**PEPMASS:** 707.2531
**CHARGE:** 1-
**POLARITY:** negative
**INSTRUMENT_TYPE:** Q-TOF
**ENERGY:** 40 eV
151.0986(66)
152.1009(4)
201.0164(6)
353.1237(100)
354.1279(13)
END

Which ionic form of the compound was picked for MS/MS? [2M-H]-
What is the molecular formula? C16H17F3N4O2
Compound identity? 1-[4-(4H-1,2,4-triazol-3-yl)piperidin-1-yl]-2-[4-(trifluoromethoxy)phenyl]ethan-1-one
Assigned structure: O=C(Cc1ccc(OC(F)(F)F)cc1)N1CCC(c2nnc[nH]2)CC1
